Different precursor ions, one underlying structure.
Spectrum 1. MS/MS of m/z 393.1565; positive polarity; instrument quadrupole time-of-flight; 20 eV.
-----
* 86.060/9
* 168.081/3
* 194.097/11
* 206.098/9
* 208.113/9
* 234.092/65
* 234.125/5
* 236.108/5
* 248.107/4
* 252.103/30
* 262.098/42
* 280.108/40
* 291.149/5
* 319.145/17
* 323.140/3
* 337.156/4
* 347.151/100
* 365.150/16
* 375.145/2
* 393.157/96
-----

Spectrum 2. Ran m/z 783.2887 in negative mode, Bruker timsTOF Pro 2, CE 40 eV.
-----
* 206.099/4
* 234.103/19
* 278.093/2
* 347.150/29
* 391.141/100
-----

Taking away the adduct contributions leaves 392.1492 from 393.1565 as [M+H]+; 392.1480 from 783.2887 as [2M-H]-.
1. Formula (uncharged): C21H20N4O4
2. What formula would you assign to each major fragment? from the [M+H]+ precursor, 347.151 C20H19N4O2+, 262.098 C16H12N3O+, 86.060 C4H8NO+
3. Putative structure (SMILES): c1cc(-n2nnc(C(=O)N3CCOCC3C(=O)O)c2C)ccc1-c1ccccc1
4. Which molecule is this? 4-(1-{[1,1'-biphenyl]-4-yl}-5-methyl-1H-1,2,3-triazole-4-carbonyl)morpholine-3-carboxylic acid
